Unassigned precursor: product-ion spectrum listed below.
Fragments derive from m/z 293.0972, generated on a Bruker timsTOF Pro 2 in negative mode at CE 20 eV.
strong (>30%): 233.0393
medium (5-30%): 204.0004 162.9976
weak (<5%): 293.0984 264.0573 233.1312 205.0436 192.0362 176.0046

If [M-H]- is correct, the neutral compound is 293.0972 + 1.0073 = 294.1045 Da.
formula_candidates=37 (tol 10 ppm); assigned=C14H18N2O3S; error=+2.3 ppm; rdbe=7
Going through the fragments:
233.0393 C11H9N2O2S-, loss of C3H8O
204.0004 C9H4N2O2S-, loss of C5H13O
162.9976 C7H3N2OS-, loss of C7H14O2
Structural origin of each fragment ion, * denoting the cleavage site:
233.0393 *C(=O)CSc1nc2ccc(OCC)cc2[nH]1
162.9976 *Oc1ccc2nc(S*)[nH]c2c1
The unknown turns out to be propan-2-yl 2-[(6-ethoxy-1H-1,3-benzodiazol-2-yl)sulfanyl]acetate; its formula is C14H18N2O3S and its SMILES is [nH]1c(SCC(=O)OC(C)C)nc2ccc(OCC)cc12.
